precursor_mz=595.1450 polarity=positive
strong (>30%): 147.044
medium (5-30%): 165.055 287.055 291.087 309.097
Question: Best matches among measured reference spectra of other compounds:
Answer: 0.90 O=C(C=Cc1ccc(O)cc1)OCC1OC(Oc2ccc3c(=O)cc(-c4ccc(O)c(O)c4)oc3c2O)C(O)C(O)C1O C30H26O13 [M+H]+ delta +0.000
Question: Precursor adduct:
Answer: [M+H]+
Question: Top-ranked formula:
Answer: C30H26O13
Question: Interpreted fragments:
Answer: 309.097 C15H17O7+, 291.087 C15H15O6+, 287.055 C15H11O6+, 165.055 C9H9O3+, 147.044 C9H7O2+
Question: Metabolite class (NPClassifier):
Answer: Shikimates and Phenylpropanoids / Flavonoids
Question: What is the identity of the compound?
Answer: Tiliroside
Question: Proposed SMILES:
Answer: O=C(C=Cc1ccc(O)cc1)OCC1OC(Oc2c(-c3ccc(O)cc3)oc3cc(O)cc(O)c3c2=O)C(O)C(O)C1O
Question: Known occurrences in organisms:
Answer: Quercus ilex, Phlomoides spectabilis, among others
Question: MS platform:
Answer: Orbitrap ID-X
Question: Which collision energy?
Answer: NCE 20%
